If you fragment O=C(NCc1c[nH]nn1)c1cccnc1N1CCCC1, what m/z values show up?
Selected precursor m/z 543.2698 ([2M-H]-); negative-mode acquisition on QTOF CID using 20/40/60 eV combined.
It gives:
mz: [190.099, 271.131]
intensity: [13, 100]
CCS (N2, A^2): 223.1
